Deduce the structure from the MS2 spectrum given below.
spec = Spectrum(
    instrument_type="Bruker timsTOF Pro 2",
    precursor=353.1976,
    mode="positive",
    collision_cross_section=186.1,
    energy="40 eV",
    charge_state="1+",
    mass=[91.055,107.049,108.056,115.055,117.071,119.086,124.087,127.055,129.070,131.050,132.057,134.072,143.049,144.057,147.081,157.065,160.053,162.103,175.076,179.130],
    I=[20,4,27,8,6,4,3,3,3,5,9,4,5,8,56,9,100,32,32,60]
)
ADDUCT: [M+H]+
FORMULA: C20H24N4O2
SMILES: COc1ccccc1C1CC1C(=O)NC1CCN(c2cccnn2)CC1
